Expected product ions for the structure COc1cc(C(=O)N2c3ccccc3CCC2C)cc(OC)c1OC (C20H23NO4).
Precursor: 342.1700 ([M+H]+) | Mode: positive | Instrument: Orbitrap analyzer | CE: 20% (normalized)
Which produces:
118.065:42 132.044:75 146.060:77 146.096:42 174.091:342 195.065:634 342.169:999
